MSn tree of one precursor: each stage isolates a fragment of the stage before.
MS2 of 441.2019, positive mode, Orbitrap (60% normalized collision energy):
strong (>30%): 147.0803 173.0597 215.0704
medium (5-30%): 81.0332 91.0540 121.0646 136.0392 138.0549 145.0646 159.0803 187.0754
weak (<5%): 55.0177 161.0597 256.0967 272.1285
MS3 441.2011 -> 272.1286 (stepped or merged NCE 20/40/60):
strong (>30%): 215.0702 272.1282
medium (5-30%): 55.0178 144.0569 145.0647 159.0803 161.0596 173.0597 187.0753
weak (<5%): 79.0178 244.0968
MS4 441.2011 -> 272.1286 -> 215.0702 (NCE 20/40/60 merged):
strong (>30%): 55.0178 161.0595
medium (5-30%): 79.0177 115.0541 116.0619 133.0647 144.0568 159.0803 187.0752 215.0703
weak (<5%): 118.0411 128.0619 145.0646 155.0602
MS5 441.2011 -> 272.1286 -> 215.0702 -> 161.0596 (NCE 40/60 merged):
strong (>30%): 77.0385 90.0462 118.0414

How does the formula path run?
C24H29N2O6+ -(C8H11NO3)-> C16H18NO3+ -(C3H7N)-> C13H11O3+ -(C3H2O)-> C10H9O2+
- What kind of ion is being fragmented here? [M+H]+
- Predicted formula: C24H28N2O6
- 2D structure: COCCCNC(=O)C1CCC(=O)N(c2ccc3c(c2)OCO3)C1c1ccc(OC)cc1
- Known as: 1-(2H-1,3-BENZODIOXOL-5-YL)-2-(4-METHOXYPHENYL)-N-(3-METHOXYPROPYL)-6-OXOPIPERIDINE-3-CARBOXAMIDE
